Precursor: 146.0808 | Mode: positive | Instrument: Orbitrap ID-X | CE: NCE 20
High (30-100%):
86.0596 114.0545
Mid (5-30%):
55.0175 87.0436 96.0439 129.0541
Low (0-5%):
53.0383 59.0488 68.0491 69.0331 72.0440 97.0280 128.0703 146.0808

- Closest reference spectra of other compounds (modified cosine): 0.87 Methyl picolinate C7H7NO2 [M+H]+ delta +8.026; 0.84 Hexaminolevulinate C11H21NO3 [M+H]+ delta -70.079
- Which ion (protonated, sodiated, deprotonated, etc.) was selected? [M+H]+
- Candidate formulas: C6H11NO3 (-2.5 ppm)
- Which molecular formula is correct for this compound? C6H11NO3
- Can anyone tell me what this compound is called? Methyl aminolevulinate
- Any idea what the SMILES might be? COC(=O)CCC(=O)CN
